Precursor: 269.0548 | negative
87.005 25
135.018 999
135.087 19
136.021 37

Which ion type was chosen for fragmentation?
[M-H]-
Which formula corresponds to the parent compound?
C12H9F3N2O2
Connectivity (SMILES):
O=C(O)c1ccc(Cn2ccc(C(F)(F)F)n2)cc1
MS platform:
Bruker timsTOF Pro 2
Energy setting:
40 eV
CCS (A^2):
163.6
